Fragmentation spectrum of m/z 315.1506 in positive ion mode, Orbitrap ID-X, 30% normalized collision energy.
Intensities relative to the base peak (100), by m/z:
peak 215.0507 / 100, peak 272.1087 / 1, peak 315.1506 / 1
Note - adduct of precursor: [M+H]+. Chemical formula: C18H19FN2O2. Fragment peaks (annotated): 215.0507 C13H8FO2+. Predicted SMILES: O=C(c1ccc(Oc2ccc(F)cc2)cc1)N1CCCNCC1.
